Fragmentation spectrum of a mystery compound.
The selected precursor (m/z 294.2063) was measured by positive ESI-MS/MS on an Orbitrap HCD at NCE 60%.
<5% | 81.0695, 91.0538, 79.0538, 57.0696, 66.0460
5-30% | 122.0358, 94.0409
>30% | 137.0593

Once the [M+H]+ adduct is accounted for, M = 294.2063 - 1.0073 = 293.1990 Da.
Mass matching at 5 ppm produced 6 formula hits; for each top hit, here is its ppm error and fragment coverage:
C17H27NO3 -0.2 ppm, 100%
C15H29F2NS +0.5 ppm, 4%
C10H27N7OS -2.6 ppm, 4%
C12H28ClN5O +2.7 ppm, 89%
C11H28N5O2P +3.3 ppm, 4%
Selected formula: C17H27NO3 (error -0.2 ppm, RDBE 5).
Here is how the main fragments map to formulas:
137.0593 C8H9O2+, loss of C9H19NO
122.0358 C7H6O2+, loss of C10H22NO
94.0409 C6H6O+, loss of C11H22NO2
81.0695 C6H9+, loss of C11H19NO3
Taxa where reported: Capsicum annuum, Capsicum pubescens
Verdict: Nordihydrocapsaicin, formula C17H27NO3, SMILES COc1cc(CNC(=O)CCCCCC(C)C)ccc1O.
